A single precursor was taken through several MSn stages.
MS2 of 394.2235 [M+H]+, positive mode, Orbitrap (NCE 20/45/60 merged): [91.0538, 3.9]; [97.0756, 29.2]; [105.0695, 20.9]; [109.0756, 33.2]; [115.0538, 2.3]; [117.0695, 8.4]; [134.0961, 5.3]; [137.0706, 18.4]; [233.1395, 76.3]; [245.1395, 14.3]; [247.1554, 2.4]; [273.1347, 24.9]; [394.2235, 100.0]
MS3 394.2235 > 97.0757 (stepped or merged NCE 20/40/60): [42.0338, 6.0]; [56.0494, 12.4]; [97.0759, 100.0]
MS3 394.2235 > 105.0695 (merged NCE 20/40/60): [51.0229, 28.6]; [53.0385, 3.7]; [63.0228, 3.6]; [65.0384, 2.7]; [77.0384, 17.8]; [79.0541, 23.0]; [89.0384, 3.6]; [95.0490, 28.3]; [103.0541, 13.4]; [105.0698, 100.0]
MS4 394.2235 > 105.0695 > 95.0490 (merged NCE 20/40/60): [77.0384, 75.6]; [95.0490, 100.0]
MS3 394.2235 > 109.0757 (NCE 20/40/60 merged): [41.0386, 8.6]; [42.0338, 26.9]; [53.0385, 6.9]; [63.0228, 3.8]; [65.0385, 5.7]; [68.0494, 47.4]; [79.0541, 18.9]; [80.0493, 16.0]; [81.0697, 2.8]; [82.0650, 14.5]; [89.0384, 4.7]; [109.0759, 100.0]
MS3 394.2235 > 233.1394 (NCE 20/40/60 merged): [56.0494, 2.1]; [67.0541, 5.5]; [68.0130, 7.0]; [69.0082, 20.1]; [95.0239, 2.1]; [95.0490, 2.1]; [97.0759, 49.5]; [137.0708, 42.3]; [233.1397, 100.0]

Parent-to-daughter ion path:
C22H28N5O2+ -(C17H19N3O2)-> C5H9N2+
C22H28N5O2+ -(C14H19N5O2)-> C8H9+
C22H28N5O2+ -(C16H19N3O2)-> C6H9N2+
C22H28N5O2+ -(C10H11NO)-> C12H17N4O+
Q: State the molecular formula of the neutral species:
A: C22H27N5O2
Q: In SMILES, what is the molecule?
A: c1(=O)cc(CCC)nc(-n2nc(C)cc2C)n1CC(=O)NCCc1ccccc1
